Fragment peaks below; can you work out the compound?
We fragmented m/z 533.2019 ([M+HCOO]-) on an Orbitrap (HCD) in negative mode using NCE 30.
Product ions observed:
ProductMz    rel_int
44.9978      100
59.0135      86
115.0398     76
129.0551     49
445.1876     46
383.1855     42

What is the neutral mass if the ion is [M+HCOO]-? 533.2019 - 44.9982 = 488.2037 Da.
Exam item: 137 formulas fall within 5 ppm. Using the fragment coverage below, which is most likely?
C21H33ClN4O7 -0.2 ppm, 100%
C21H32F4O8 +0.8 ppm, 100%
C23H24N10O3 +0.8 ppm, 100%
C26H32O9 -1.9 ppm, 100%
Parsimony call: C26H32O9 (-1.9 ppm, RDBE 11) beats C21H32F4O8, which covers the fragments equally but needs more heteroatom kinds.
Peak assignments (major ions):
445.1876 C24H29O8-, loss of C3H4O3
129.0551 C6H9O3-, loss of C21H24O8
115.0398 C5H7O3-, loss of C22H26O8
59.0135 C2H3O2-, loss of C25H30O9; acetate or sugar cross-ring ion
44.9978 CHO2-, loss of C26H32O9
Structural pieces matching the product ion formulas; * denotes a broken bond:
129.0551 *C(O)CC(=O)OC(*)(C)C
59.0135 *CC(=O)O*
Natural-product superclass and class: Terpenoids > Triterpenoids
Identified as CC1(C)OC(=O)CC(O)C2(C)C1CC(=O)C1(C)C2C(O)CC2(C)C(c3ccoc3)OC(=O)C3OC321 (molecular formula C26H32O9).
Chiral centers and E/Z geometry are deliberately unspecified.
